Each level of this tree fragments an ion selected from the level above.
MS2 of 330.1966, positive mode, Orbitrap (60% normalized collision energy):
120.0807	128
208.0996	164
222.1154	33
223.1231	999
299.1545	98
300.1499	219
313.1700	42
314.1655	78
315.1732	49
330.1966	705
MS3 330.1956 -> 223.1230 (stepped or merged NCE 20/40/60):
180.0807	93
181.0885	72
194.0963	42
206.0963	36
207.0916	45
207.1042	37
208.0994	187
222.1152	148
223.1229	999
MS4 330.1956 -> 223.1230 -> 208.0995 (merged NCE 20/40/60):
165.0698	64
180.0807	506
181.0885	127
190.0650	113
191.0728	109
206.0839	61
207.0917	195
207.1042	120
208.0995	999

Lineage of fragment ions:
C22H24N3+ -(C7H9N)-> C15H15N2+ -(CH3)-> C14H12N2+
- Which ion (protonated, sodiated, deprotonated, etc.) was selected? [M+H]+
- Determine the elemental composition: C22H23N3
- Which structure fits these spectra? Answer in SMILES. CC1=CC(=C(c2ccc(N)c(C)c2)c2ccc(N)c(C)c2)C=CC1=N
- Identified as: new fuchsin free base
